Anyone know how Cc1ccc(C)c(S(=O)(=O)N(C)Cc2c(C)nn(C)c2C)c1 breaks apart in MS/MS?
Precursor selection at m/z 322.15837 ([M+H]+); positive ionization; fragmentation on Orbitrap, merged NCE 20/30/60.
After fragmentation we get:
m/z (Th) | 68.04917 | 79.05394 | 82.06484 | 83.07266 | 103.05400 | 105.06970 | 109.07583 | 119.08545 | 123.08064 | 123.09148 | 124.09935 | 133.07593 | 152.11822 | 169.03180 | 212.07399 | 322.15824
abundance | 12 | 6 | 49 | 27 | 3 | 50 | 6 | 9 | 25 | 51 | 35 | 16 | 5 | 72 | 84 | 100
ann | - | - | - | - | C8H7+ | C8H9+ | C6H9N2+ | - | - | C7H11N2+ | C7H12N2+ | C8H9N2+ | C8H14N3+ | C8H9O2S+ | C10H14NO2S+ | C16H24N3O2S+
